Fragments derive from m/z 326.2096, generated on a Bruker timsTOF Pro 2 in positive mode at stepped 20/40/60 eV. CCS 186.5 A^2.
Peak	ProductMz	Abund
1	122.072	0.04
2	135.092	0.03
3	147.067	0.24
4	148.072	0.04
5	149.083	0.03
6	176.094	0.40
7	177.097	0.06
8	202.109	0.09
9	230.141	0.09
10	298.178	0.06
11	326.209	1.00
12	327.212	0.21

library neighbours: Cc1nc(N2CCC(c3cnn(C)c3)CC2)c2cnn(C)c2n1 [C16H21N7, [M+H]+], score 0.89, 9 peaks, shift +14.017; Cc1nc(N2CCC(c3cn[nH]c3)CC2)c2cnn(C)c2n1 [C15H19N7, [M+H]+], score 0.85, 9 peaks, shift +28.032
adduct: [M+H]+
formula: C17H23N7
rdbe: 10
smiles: c12cnn(C)c1nc(C)nc2N1CCC(c2cnn(CC)c2)CC1
